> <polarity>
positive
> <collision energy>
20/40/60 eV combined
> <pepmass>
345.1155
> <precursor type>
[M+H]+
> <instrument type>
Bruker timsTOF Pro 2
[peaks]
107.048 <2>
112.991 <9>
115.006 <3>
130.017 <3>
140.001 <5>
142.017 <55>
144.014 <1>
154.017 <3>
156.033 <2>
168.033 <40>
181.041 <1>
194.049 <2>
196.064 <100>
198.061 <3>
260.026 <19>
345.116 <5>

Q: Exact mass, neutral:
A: 344.1074
Q: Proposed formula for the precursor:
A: C14H22ClN4O2S+
Q: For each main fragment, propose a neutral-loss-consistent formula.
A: 260.026 C9H11ClN3O2S+, 196.064 C9H11ClN3+, 168.033 C7H7ClN3+, 142.017 C5H5ClN3+, 112.991 C4H2ClN2+
Q: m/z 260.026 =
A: C9H11ClN3O2S+
Q: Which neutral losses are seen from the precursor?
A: C5H11N (piperidine) to 260.026
Q: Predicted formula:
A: C14H21ClN4O2S
Q: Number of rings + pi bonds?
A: 6
Q: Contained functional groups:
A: aniline nitrogen; sulfonamide; piperidine; pyrimidine; aryl chloride
Q: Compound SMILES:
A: C1CN(c2ncc(Cl)cn2)CCC1S(=O)(=O)N1CCCCC1
